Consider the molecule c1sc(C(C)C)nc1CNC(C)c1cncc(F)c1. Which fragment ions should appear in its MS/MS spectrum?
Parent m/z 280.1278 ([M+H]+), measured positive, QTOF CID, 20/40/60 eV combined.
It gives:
{70.996 14.0, 96.025 5.6 C5H3FN+, 124.056 19.9 C7H7FN+, 126.072 3.3 C7H9FN+, 140.054 100.0 C7H10NS+, 155.064 9.0 C7H11N2S+, 157.080 3.7 C7H13N2S+, 280.129 8.5 C14H19FN3S+}
